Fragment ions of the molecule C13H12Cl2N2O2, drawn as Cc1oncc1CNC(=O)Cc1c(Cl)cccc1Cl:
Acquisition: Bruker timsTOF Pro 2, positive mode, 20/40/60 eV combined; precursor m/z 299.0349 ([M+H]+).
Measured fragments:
84.045,5(C4H6NO+)  89.039,4(C7H5+)  96.045,9(C5H6NO+)  123.000,8(C7H4Cl+)  124.008,4(C7H5Cl+)  125.015,3(C7H6Cl+)  158.977,100(C7H5Cl2+)  203.998,34(C8H8Cl2NO+)
